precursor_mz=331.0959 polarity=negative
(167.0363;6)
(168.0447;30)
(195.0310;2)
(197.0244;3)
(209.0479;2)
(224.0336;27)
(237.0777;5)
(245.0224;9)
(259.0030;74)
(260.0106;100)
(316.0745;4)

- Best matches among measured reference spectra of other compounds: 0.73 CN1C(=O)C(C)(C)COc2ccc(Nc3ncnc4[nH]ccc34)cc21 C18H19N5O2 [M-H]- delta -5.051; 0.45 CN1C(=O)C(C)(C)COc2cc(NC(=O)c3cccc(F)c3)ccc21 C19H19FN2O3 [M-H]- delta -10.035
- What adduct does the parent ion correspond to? [M-H]-
- Formulas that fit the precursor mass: C16H17ClN4O2 (-2.5 ppm), C9H22ClFN6S2 (+3.6 ppm), C13H26ClFO2S2 (-4.5 ppm); 80 CHNOPSFCl formulas within 10 ppm
- Provide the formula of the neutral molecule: C16H17ClN4O2
- Main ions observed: 260.0106 C11H5ClN4O2-, 259.0030 C11H4ClN4O2-, 168.0447 C11H6NO-
- Please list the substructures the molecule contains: lactam, aniline nitrogen, benzene ring, pyrimidine, aryl chloride
- Putative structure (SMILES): CC1(C)COc2ccc(Nc3ncncc3Cl)cc2N(C)C1=O
- Instrument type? Bruker timsTOF Pro 2
- Collision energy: 40 eV
- CCS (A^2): 182.7
